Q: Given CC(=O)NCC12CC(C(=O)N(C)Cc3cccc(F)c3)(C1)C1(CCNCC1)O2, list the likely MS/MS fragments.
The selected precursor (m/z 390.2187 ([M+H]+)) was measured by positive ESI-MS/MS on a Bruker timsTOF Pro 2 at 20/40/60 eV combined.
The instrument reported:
(233.1287 100) C13H17N2O2+,(109.0455 65) C7H6F+,(174.0920 63),(390.2192 60) C21H29FN3O3+,(251.1390 58) C13H19N2O3+,
(146.0972 52),(152.0879 32) C9H11FN+,(372.2086 28) C21H27FN3O2+,(180.1020 23) C10H14NO2+,(136.0766 21),
(134.0972 20),(108.0815 20),(131.0763 19),(91.0548 19),(361.1919 19) C20H26FN2O3+,
(117.0707 18),(148.0767 18),(162.0920 17),(119.0861 16),(205.1341 14)
CCS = 193.0
